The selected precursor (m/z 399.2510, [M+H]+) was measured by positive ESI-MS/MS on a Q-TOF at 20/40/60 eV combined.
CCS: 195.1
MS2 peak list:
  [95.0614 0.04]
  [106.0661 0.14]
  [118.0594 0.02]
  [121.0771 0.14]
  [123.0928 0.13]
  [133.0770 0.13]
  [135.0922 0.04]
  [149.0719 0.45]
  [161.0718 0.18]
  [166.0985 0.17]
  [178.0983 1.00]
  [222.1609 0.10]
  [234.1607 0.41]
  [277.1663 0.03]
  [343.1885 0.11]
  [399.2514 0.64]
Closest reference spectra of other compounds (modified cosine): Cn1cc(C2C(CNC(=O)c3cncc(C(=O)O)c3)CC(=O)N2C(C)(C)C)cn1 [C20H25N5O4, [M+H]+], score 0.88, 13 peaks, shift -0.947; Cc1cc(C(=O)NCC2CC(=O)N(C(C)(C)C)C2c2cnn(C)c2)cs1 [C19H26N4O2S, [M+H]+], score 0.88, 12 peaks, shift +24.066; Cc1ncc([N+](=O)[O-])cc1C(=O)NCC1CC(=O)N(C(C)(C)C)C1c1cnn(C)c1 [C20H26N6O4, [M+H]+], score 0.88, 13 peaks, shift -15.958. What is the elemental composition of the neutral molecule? C21H30N6O2. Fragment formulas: 234.1607 C13H20N3O+, 178.0983 C9H12N3O+, 166.0985 C8H12N3O+, 161.0718 C9H9N2O+, 149.0719 C8H9N2O+, 133.0770 C8H9N2+, 121.0771 C7H9N2+, 106.0661 C7H8N+. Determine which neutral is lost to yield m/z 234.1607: C8H11N3O. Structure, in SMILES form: CC(NC(=O)NCC1CC(=O)N(C(C)(C)C)C1c1cnn(C)c1)c1cccnc1.
